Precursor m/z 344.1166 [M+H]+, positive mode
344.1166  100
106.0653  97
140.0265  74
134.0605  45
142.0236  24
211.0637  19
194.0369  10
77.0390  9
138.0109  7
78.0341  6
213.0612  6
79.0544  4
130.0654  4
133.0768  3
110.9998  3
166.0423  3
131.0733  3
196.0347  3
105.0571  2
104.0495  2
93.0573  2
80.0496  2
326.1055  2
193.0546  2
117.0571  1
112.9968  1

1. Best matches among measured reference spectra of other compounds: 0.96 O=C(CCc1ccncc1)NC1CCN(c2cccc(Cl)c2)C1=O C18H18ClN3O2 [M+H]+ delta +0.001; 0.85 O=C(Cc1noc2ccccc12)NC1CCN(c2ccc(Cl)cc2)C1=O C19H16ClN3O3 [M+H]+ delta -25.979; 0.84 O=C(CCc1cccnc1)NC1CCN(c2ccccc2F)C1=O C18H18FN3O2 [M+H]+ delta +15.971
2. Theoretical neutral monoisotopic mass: 343.1088
3. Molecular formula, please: C18H18ClN3O2
4. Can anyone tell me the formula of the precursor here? C18H19ClN3O2+
5. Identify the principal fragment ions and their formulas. 211.0637 C10H12ClN2O+, 194.0369 C10H9ClNO+, 140.0265 C7H7ClN+, 134.0605 C8H8NO+, 106.0653 C7H8N+
6. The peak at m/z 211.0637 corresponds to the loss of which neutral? C8H7NO
7. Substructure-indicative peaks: 77.0390 = phenyl
8. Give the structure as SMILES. O=C(CCc1ccncc1)NC1CCN(c2ccc(Cl)cc2)C1=O
9. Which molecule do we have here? N-[1-(4-chlorophenyl)-2-oxopyrrolidin-3-yl]-3-(pyridin-4-yl)propanamide
10. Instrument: Bruker timsTOF Pro 2
11. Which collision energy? 20/40/60 eV combined
12. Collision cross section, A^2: 174.5
